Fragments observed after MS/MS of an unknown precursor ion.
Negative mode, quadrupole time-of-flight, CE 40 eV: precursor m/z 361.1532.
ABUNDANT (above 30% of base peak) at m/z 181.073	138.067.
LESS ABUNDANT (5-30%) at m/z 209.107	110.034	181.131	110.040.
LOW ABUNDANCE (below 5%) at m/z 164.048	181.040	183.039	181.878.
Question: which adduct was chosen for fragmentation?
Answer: [M+HCOO]-
Question: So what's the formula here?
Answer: C16H20N4O3
Question: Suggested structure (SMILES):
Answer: C(=O)(NCc1ccccc1OCC)C1CCc2n[nH]c(=O)n2C1
